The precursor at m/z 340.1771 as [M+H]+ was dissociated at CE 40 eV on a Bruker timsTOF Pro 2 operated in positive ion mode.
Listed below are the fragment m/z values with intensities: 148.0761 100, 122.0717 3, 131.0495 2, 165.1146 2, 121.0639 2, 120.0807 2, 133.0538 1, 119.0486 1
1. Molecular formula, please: C18H21N5O2
2. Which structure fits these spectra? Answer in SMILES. O=C(C1NCCOc2ccccc21)N1CCN(c2cnccn2)CC1
3. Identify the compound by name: 5-[4-(pyrazin-2-yl)piperazine-1-carbonyl]-2,3,4,5-tetrahydro-1,4-benzoxazepine
